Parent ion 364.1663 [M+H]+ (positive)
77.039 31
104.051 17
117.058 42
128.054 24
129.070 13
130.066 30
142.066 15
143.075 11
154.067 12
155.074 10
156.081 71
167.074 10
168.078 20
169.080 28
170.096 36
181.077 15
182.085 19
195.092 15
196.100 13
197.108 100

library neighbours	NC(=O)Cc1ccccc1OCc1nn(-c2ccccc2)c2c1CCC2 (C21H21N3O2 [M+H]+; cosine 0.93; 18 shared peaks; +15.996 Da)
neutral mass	363.1583
candidate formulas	C21H21N3O3 (+2.0 ppm), C19H23F2N3S (+2.6 ppm), C16H27F2N3S2 (-6.7 ppm); 71 CHNOPSFCl formulas within 10 ppm
formula	C21H21N3O3
fragments	197.108 C13H13N2+, 196.100 C13H12N2+, 195.092 C13H11N2+, 182.085 C12H10N2+, 181.077 C12H9N2+, 154.067 C11H8N+, 104.051 C7H6N+, 77.039 C6H5+
groups	amide, benzene ring, pyrazole
smiles	NC(=O)COc1ccc(OCc2nn(-c3ccccc3)c3c2CCC3)cc1
instrument	Bruker timsTOF Pro 2
collision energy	60 eV
ccs	186.9
